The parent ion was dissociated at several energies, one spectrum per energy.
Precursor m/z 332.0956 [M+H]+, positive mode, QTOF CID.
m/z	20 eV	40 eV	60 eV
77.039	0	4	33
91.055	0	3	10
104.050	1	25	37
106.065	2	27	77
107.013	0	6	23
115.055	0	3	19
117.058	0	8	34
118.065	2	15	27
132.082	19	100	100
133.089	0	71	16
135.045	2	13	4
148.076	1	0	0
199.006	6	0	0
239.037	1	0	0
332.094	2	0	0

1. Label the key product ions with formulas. 135.045 C8H7O2+; 133.089 C9H11N+; 132.082 C9H10N+; 115.055 C9H7+; 107.013 C6H3O2+; 106.065 C7H8N+; 104.050 C7H6N+; 77.039 C6H5+
2. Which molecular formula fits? C17H17NO4S
3. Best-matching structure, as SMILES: C=CCN(c1ccccc1)S(=O)(=O)c1ccc2c(c1)OCCO2
